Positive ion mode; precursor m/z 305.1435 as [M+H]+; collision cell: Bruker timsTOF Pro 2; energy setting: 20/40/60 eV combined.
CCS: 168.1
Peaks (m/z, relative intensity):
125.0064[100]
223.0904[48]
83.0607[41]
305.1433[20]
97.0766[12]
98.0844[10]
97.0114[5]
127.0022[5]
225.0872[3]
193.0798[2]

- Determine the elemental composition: C15H20N4OS
- Notes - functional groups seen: amide, tertiary amine, piperazine, thiophene, imidazole
- What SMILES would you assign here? C1C(c2nccn2C)N(C)CCN1C(=O)c1ccc(C)s1
